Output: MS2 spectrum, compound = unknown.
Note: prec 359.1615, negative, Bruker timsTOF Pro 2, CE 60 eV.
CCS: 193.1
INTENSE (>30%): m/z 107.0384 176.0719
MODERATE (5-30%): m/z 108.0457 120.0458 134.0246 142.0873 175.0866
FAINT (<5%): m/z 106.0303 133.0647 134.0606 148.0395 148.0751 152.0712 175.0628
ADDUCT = [M-H]-
FORMULA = C19H24N2O5
GROUPS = carboxylic acid, amide, lactam, benzene ring
SMILES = O=C(COc1ccc(N2CCCC2=O)cc1)NC1(C(=O)O)CCCCC1
